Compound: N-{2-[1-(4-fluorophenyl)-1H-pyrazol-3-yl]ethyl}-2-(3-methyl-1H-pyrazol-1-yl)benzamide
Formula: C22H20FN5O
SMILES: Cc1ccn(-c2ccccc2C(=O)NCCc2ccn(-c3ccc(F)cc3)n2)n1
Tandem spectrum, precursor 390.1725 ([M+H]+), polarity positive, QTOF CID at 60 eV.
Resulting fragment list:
**above 30% of base peak** 185.0716 [C11H9N2O+]
**5-30%** 89.0386 [C7H5+], 116.0498 [C8H6N+], 130.0655 [C9H8N+], 144.0448 [C9H6NO+], 157.0765 [C10H9N2+], 158.0607, 184.0636
Ion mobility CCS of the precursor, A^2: 185.2
